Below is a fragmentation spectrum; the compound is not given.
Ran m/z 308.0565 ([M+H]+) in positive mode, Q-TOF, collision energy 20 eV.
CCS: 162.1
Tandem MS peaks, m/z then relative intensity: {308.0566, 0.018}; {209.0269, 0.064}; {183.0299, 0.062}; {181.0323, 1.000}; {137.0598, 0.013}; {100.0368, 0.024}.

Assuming [M+H]+, subtracting the adduct gives 308.0565 - 1.0073 = 307.0492 Da for the neutral.
Formula: C12H12F3NO3S, +0.7 ppm, RDBE 6 (one of 63 candidates at 10 ppm).
Fragment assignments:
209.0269 C10H9O3S+, loss of C2H4F3N
181.0323 C9H9O2S+, loss of C3H4F3NO
Substructure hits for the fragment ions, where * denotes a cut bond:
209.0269 *C(=O)CSc1ccc2c(c1)OCCO2
181.0323 *CSc1ccc2c(c1)OCCO2
Taken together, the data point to O=C(CSc1ccc2c(c1)OCCO2)NCC(F)(F)F (C12H12F3NO3S).
